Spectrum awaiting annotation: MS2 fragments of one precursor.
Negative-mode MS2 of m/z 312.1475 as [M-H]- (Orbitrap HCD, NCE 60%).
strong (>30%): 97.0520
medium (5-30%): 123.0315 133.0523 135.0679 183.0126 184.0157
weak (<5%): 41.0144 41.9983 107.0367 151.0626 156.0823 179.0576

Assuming [M-H]-, subtracting the adduct gives 312.1475 + 1.0073 = 313.1548 Da for the neutral.
Only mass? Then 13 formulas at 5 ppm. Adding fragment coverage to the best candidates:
C13H20FN5O3 -0.8 ppm, 93%
C8H21ClFN9O +2.0 ppm, 65%
C16H19N5O2 +2.9 ppm, 97%
C10H21F2N5O4 -4.4 ppm, 59%
C16H19N5O2 is favoured by the fragmentation data (+2.9 ppm; RDBE 10).
Which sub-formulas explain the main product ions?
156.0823 C11H10N-, loss of C5H8N4O2
135.0679 C6H7N4-, loss of C10H11NO2
133.0523 C6H5N4-, loss of C10H13NO2
123.0315 C4H3N4O-, loss of C12H15NO
97.0520 C3H5N4-, loss of C13H13NO2
Fragment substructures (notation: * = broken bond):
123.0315 *C(=O)Nc1n[nH]c(C)n1
97.0520 *Nc1n[nH]c(C)n1
ID: CCc1ccccc1N1CC(C(=O)Nc2n[nH]c(C)n2)CC1=O  FORMULA: C16H19N5O2
